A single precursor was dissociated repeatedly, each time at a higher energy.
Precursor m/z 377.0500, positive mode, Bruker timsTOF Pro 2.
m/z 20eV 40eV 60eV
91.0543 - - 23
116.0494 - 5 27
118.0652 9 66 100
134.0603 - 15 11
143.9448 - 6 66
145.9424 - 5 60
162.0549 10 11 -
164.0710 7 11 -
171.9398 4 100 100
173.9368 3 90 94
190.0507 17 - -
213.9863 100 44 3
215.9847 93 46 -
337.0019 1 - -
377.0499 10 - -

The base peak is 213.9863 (C8H9BrNO+) when the collision energy is low and 171.9398 (C5H3BrNO+) when it is high.
1. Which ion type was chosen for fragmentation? [M+H]+
2. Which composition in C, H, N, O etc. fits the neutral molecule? C17H17BrN2O3
3. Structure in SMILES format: CC(C)n1cc(Br)cc1C(=O)N1CC(C(=O)O)c2ccccc21
4. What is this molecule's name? 1-[4-bromo-1-(propan-2-yl)-1H-pyrrole-2-carbonyl]-2,3-dihydro-1H-indole-3-carboxylic acid
